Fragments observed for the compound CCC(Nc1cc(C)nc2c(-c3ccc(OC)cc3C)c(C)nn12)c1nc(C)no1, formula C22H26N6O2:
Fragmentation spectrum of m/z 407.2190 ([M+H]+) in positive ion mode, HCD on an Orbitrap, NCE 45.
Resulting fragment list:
242.1284 48
282.1604 68
283.1558 137
293.1406 45
296.1775 34
308.1635 118
323.1873 999
